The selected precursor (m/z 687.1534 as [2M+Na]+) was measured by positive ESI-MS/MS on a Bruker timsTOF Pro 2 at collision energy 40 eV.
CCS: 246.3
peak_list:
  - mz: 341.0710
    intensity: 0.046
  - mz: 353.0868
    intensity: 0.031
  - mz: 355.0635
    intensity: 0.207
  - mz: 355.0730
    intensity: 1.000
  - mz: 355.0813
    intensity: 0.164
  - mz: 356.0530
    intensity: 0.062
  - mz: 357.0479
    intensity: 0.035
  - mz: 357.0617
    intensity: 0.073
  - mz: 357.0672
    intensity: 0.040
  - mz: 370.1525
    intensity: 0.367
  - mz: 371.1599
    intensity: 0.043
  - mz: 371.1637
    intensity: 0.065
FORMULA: C16H16N2O4S
PRECURSOR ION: C32H32N4NaO8S2+
